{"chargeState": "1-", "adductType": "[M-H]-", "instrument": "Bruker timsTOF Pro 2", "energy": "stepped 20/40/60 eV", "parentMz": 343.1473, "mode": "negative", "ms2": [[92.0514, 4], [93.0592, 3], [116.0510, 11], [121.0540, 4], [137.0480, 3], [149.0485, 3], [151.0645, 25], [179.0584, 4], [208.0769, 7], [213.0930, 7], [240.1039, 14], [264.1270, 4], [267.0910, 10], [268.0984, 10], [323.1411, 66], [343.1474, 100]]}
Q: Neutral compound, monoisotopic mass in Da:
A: 344.1536
Q: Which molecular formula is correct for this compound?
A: C19H21FN2O3
Q: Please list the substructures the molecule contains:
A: ester, amide, methoxy, benzene ring, aryl fluoride
Q: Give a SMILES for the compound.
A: N(Cc1ccccc1F)(C(=O)c1[nH]c(C)c(C(=O)OC)c1C)C1CC1
